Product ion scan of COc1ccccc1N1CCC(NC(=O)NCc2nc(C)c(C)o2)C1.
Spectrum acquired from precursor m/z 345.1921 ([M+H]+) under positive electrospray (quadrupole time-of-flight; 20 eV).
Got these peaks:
strong (>30%): 193.1338 219.1134 345.1930
medium (5-30%): 110.0605 127.0871 153.0663 176.1076
